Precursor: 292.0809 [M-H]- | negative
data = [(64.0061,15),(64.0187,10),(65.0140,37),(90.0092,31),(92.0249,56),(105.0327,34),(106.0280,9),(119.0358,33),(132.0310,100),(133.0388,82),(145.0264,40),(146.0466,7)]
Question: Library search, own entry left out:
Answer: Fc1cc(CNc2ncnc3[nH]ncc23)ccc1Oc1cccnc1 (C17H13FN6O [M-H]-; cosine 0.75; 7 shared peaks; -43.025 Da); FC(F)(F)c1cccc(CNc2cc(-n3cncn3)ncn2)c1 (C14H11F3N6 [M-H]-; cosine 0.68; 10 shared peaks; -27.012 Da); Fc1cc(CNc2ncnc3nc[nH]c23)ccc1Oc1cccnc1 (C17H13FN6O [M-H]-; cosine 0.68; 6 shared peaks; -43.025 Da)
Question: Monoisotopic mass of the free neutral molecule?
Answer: 293.0888
Question: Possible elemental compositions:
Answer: C13H10F3N5 (-2.2 ppm), C18H15NOS (+2.5 ppm), C10H11N7O4 (+3.2 ppm), C8H19ClF2N3O2P (+3.5 ppm), C8H13F2N7OS (+3.9 ppm); 18 CHNOPSFCl formulas within 5 ppm
Question: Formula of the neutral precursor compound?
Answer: C13H10F3N5
Question: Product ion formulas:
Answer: 146.0466 C6H4N5-; 145.0264 C7H4F3-; 133.0388 C5H3N5-; 132.0310 C5H2N5-; 119.0358 C5H3N4-
Question: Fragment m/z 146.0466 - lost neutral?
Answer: C7H5F3
Question: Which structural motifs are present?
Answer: benzene ring; pyrazole; pyrimidine; trifluoromethyl
Question: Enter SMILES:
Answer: FC(F)(F)c1cccc(CNc2ncnc3[nH]ncc23)c1
Question: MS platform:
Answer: Orbitrap ID-X
Question: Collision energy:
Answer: NCE 60%
